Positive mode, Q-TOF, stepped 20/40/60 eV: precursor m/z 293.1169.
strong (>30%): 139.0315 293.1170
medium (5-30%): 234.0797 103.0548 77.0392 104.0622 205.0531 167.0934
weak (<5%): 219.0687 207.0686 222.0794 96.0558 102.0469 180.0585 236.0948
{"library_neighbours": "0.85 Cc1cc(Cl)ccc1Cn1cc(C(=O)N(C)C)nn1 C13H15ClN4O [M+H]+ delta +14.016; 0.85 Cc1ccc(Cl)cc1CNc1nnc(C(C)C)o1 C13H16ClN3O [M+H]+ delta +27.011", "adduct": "[M+H]+", "formula": "C14H17ClN4O", "fragments": "234.0797 C12H13ClN3+; 139.0315 C8H8Cl+; 104.0622 C8H8+; 103.0548 C8H7+; 77.0392 C6H5+", "smiles": "CNC(=O)Cn1cc(NCc2ccc(Cl)cc2C)cn1"}
